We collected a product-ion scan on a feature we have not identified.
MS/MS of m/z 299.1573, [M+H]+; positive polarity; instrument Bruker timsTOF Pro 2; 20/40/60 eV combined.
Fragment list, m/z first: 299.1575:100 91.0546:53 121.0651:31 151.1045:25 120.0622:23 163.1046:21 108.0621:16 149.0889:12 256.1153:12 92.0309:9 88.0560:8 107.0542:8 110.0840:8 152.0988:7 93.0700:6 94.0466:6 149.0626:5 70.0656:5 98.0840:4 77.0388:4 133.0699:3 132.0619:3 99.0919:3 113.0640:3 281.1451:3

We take [M+H]+, so the intact neutral weighs 299.1573 - 1.0073 = 298.1500 Da.
25 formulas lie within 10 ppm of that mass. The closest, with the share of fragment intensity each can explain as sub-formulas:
C8H20F2N8S +0.2 ppm, 63%
C12H21F3N2O3 -1.4 ppm, 61%
C15H20F2N2O2 +2.5 ppm, 95%
C10H21ClF2N6 +5.3 ppm, 72%
We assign C15H20F2N2O2, which fits the MS/MS peaks best (+2.5 ppm; RDBE = 6).
Proposed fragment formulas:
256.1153 C13H16F2NO2+, loss of C2H5N
163.1046 C7H13F2N2+, loss of C8H8O2
151.1045 C6H13F2N2+, loss of C9H8O2
149.0889 C6H11F2N2+, loss of C9H10O2
121.0651 C8H9O+, loss of C7H12F2N2O
120.0622 C5H8F2N+, loss of C10H13NO2
108.0621 C4H8F2N+, loss of C11H13NO2
92.0309 C3H4F2N+, loss of C12H17NO2
91.0546 C7H7+, loss of C8H14F2N2O2
Candidate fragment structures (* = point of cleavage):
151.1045 *N1CCN(CC(F)F)CC1
149.0889 *N1CCN(CC(F)F)CC1
121.0651 *COc1ccccc1C
91.0546 *c1ccccc1C
Best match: Cc1ccccc1OCC(=O)N1CCN(CC(F)F)CC1 [C15H20F2N2O2]
